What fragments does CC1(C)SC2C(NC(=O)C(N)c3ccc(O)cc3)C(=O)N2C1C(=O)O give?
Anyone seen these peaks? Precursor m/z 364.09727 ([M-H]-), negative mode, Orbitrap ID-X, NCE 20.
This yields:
93.03415 9 C6H5O-
129.01230 46 C4H5N2OS-
189.06624 4 C10H9N2O2-
206.02731 83 C10H8NO2S-
223.05396 100 C10H11N2O2S-
286.11899 6 C15H16N3O3-
303.08017 3 C15H15N2O3S-
320.10632 3 C15H18N3O3S-
